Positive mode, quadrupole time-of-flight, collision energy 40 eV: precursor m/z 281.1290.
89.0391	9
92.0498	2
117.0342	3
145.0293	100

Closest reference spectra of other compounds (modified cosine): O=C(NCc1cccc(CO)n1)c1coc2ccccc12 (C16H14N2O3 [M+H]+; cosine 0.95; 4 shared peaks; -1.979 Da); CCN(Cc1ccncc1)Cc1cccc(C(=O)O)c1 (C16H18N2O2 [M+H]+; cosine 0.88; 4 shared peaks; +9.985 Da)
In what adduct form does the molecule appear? [M+H]+
Candidate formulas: C8H18FN6O2P (+1.6 ppm), C17H16N2O2 (+1.9 ppm), C15H21O3P (-4.0 ppm), C12H17ClN6 (+5.0 ppm); 23 CHNOPSFCl formulas within 10 ppm
Which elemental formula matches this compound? C17H16N2O2
Calculated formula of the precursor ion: C17H17N2O2+
Top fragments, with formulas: 145.0293 C9H5O2+; 117.0342 C8H5O+; 89.0391 C7H5+
Count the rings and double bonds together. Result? 11
Report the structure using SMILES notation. c1(CN(CC)C(=O)c2coc3ccccc23)ccccn1
